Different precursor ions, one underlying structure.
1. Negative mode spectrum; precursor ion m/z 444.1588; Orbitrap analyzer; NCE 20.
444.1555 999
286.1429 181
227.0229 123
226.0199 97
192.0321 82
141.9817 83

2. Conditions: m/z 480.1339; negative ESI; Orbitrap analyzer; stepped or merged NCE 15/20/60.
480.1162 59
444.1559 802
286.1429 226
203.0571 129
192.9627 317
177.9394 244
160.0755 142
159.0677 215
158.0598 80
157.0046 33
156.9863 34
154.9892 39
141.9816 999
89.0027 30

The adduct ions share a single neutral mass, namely 445.1661 from 444.1588 as [M-H]-; 445.1645 from 480.1339 as [M+Cl]-.
Based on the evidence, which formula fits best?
C24H28ClNO5
What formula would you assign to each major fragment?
from the [M-H]- precursor, 226.0199 C14H7ClO-
Compound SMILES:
COc1cc(C2C(C(=O)OC3CCCCC3)=C(C)NC3=C2C(=O)CCC3)cc(Cl)c1O
What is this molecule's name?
cyclohexyl 4-(3-chloro-4-hydroxy-5-methoxyphenyl)-2-methyl-5-oxo-1,4,5,6,7,8-hexahydroquinoline-3-carboxylate
